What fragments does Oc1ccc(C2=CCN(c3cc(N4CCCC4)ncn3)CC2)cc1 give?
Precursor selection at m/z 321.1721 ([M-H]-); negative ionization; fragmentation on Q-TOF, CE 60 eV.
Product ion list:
ProductMz: 88.0320,93.0339,93.0429,117.0340,119.0461,130.0414,143.0487,145.0653
Relative intensity: 3,6,7,44,4,42,6,100
CCS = 196.2
